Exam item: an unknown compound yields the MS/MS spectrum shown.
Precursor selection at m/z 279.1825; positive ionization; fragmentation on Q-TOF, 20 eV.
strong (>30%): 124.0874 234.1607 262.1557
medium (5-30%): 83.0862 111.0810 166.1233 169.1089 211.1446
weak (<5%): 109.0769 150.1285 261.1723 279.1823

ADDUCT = [M+H]+
NEUTRAL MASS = 278.1743
PRECURSOR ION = C14H23N4O2+
FRAGMENTS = 262.1557 C14H20N3O2+; 234.1607 C13H20N3O+; 211.1446 C11H19N2O2+; 169.1089 C7H13N4O+; 166.1233 C10H16NO+; 124.0874 C6H10N3+; 111.0810 C7H11O+; 83.0862 C6H11+
NEUTRAL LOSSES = H3N (ammonia) to 262.1557; CH3NO (formamide (or NH3 + CO)) to 234.1607
FORMULA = C14H22N4O2
RDBE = 6
GROUPS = amide, pyrazole
SMILES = CC(Cn1cccn1)(NC(=O)C1CCCCC1)C(N)=O
